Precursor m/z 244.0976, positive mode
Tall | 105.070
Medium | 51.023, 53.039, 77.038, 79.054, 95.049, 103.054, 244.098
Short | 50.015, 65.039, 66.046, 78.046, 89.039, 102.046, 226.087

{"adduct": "[M+H]+", "candidate_formulas": "C9H16F3NOS (-0.6 ppm), C8H19Cl2N3O (-0.8 ppm), C11H14FNO4 (-1.5 ppm), C14H13NO3 (+3.2 ppm); 8 CHNOPSFCl formulas within 5 ppm", "formula": "C14H13NO3", "fragments": "105.070 C8H9+, 103.054 C8H7+, 79.054 C6H7+", "diagnostic_ions": "77.038 = phenyl", "smiles": "Cc1cccc(Cn2cccc(C(=O)O)c2=O)c1", "instrument": "Orbitrap ID-X, MSn scans merged into one pseudo-MS2", "collision_energy": "stepped or merged NCE 20/30/40/60"}
